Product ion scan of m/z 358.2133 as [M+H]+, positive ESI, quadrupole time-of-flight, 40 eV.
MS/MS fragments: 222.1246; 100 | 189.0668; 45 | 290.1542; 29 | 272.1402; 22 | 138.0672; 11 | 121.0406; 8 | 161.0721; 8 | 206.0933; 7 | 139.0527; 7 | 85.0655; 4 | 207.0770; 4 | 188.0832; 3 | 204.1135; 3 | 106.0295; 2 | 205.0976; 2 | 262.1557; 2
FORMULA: C20H27N3O3
GROUPS: amide, pyridine
SMILES: O=C(Nc1cc(C(=O)N(CC2CCCO2)C2CCCC2)ccn1)C1CC1
